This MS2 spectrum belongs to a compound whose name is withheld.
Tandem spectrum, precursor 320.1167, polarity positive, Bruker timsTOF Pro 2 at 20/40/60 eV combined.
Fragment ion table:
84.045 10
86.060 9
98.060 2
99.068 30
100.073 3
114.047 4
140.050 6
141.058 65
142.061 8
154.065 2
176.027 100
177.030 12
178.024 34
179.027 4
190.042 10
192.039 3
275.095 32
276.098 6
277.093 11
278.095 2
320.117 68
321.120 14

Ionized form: [M+H]+
Monoisotopic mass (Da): 319.1088
Formula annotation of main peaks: 275.095 C15H16ClN2O+, 176.027 C10H7ClN+, 141.058 C10H7N+
Can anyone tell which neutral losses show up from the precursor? CH3NO (formamide (or NH3 + CO)) to 275.095
Proposed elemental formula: C16H18ClN3O2
In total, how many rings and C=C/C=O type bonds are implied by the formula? 9
Q: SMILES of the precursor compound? CC1OCCN(Cc2cc(Cl)cc3cccnc23)C1C(N)=O
